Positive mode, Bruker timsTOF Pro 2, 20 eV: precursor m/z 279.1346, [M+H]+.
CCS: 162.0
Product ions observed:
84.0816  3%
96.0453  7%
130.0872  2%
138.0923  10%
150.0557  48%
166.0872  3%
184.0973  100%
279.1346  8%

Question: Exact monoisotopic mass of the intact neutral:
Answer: 278.1267
Question: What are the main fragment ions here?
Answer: 184.0973 C9H14NO3+; 150.0557 C8H8NO2+; 138.0923 C8H12NO+; 96.0453 C5H6NO+; 84.0816 C5H10N+
Question: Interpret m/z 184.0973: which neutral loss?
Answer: C5H5NO
Question: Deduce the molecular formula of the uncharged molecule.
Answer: C14H18N2O4
Question: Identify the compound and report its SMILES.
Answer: CC1(C(=O)O)CCN(C(=O)CCn2ccccc2=O)C1
